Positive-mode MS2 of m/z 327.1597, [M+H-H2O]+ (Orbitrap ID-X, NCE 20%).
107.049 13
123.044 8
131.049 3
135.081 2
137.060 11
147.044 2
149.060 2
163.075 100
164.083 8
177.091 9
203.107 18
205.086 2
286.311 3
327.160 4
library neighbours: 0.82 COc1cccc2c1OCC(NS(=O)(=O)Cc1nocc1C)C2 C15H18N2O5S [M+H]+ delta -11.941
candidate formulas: C13H21F5N4O (-1.6 ppm), C20H24O5 (+1.8 ppm), C13H22ClFN8 (-2.9 ppm), C10H22F2N6O5 (+2.9 ppm), C15H25ClN4O3 (+4.3 ppm); 26 CHNOPSFCl formulas within 5 ppm
formula: C20H24O5
precursor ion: C20H23O4+
